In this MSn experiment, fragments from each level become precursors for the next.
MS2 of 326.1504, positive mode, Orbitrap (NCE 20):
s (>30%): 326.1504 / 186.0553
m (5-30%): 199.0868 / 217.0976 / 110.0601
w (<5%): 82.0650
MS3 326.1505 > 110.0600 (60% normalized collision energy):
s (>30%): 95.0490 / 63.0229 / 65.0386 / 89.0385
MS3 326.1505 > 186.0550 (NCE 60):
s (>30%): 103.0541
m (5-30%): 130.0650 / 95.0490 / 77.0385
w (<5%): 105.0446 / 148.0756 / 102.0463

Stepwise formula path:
C18H20N3O3+ -(C12H12N2O2)-> C6H8NO+
C18H20N3O3+ -(C7H12N2O)-> C11H8NO2+
adduct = [M+H]+
formula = C18H19N3O3
smiles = CCc1nocc1CN(C)C(=O)c1ccc2c(C)cc(=O)[nH]c2c1
